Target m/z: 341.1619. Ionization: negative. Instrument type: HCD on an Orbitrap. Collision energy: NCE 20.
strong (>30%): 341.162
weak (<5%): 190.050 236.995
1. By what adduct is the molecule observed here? [M-H]-
2. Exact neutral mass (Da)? 342.1692
3. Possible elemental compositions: C18H22N4O3 (0.0 ppm), C10H24ClFN8O2 (-0.9 ppm), C15H23FN4O4 (-3.4 ppm), C11H19FN10O2 (+4.5 ppm); 25 CHNOPSFCl formulas within 5 ppm
4. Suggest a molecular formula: C18H22N4O3
5. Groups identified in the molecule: ester; urea; benzene ring; pyrrolidine; pyrazole
6. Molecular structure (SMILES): CCOC(=O)c1ccc(NC(=O)N2CCC(c3cnn(C)c3)C2)cc1
